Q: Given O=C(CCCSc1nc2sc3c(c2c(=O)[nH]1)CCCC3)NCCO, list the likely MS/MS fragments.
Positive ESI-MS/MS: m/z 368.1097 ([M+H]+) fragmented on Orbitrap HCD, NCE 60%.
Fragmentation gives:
**intense (above 30% of base peak)** 130.0858 [C6H12NO2+]; 70.0284 [C3H4NO+]
**moderate (5-30%)** 112.0753 [C6H10NO+]; 88.0389 [C3H6NO2+]; 86.0596 [C4H8NO+]; 68.0490 [C4H6N+]; 44.0493 [C2H6N+]
**faint (below 5%)** 62.0596 [C2H8NO+]
